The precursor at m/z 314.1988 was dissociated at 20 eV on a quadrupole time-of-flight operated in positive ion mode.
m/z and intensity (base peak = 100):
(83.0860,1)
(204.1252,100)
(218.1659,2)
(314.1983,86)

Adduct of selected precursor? [M+H]+
Calc. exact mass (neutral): 313.1903
Formulas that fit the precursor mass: C15H28N3O2P (-1.2 ppm), C17H23N5O (+4.0 ppm), C9H27N7O3S (+6.1 ppm), C12H23F4N5 (+8.2 ppm); 15 CHNOPSFCl formulas within 10 ppm
Deduce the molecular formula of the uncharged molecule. C17H23N5O
Looking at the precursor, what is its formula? C17H24N5O+
Formula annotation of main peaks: 204.1252 C10H14N5+
What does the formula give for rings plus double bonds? 9
Give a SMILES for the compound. CC(C)c1cc(NC(=O)C2CC(C)(C)C2)n(-c2ncccn2)n1
